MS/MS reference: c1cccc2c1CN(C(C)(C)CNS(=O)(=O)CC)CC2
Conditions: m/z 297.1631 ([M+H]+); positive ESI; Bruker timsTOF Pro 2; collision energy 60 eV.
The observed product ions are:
72.081,0.53 C4H10N+
91.055,0.42 C7H7+
105.071,1.00 C8H9+
115.055,0.47 C9H7+
117.071,0.67 C9H9+
118.068,0.33 C5H12NS+
119.074,0.57 C8H9N+
134.097,0.79 C9H12N+
Ion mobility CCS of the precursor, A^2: 166.0
